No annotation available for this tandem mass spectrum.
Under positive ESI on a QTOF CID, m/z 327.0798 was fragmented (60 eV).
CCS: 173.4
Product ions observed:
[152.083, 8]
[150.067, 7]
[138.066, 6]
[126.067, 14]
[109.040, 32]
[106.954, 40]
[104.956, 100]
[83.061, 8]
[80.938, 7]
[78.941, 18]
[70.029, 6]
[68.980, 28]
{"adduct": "[M+H]+", "neutral_mass": "326.0717", "precursor_ion": "C12H16ClN6OS+", "fragments": "152.083 C7H10N3O+; 150.067 C7H8N3O+; 138.066 C6H8N3O+; 126.067 C5H8N3O+; 109.040 C5H5N2O+; 83.061 C4H7N2+", "formula": "C12H15ClN6OS", "rdbe": "8", "groups": "methoxy; tertiary amine; aniline nitrogen; piperazine; pyrimidine; aryl chloride", "smiles": "COc1ccnc(N2CCN(Cc3nnsc3Cl)CC2)n1"}
